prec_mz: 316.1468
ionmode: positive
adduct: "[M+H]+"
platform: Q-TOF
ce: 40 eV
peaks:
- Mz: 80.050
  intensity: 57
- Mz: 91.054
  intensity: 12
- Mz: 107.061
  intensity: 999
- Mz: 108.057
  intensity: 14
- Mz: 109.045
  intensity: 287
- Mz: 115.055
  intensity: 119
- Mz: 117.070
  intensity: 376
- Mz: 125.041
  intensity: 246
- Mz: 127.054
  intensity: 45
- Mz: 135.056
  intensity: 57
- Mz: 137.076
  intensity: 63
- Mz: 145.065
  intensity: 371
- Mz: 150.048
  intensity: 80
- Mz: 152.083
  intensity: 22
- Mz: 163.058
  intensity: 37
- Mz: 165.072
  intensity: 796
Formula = C17H18FN3O2
Smiles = Nc1ccc(CC(=O)NC2CCCOc3c(F)cccc32)nc1
